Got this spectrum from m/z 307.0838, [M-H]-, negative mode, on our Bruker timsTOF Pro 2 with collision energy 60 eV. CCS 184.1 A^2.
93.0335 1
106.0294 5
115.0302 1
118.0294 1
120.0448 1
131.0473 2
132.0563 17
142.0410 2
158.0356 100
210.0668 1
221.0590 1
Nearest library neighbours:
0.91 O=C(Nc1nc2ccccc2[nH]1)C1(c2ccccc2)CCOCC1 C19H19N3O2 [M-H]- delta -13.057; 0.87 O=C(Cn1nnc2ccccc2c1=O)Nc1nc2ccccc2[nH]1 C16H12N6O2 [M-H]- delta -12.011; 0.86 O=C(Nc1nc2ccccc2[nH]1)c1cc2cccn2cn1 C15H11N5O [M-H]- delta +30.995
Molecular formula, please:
C16H12N4O3
Fragmentation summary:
158.0356 C8H4N3O-, 132.0563 C7H6N3-, 106.0294 C6H4NO-
How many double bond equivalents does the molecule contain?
13
Which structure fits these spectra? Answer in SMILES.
O=C1COc2cc(C(=O)Nc3nc4ccccc4[nH]3)ccc2N1
What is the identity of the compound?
N-(1H-1,3-benzodiazol-2-yl)-3-oxo-3,4-dihydro-2H-1,4-benzoxazine-7-carboxamide
